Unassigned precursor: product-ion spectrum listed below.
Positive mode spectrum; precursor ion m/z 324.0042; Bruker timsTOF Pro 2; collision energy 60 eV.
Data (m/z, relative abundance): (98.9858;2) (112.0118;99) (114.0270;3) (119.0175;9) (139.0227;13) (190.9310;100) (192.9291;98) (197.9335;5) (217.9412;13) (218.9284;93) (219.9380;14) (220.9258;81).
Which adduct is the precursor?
[M+H]+
Calc. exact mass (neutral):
322.9969
Calculated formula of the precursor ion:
C11H13BrF2NO3+
Annotated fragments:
217.9412 C7H3BrF2N+, 197.9335 C7H2BrFN+, 190.9310 C6H2BrF2+, 139.0227 C7H3F2N+, 112.0118 C6H2F2+
Composition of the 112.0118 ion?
C6H2F2+
The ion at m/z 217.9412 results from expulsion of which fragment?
C4H10O3
So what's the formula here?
C11H12BrF2NO3
What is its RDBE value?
5
What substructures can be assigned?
amide, alcohol, benzene ring, aryl fluoride, aryl bromide
Write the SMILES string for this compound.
Brc1cc(F)cc(C(=O)NC(C)(CO)CO)c1F
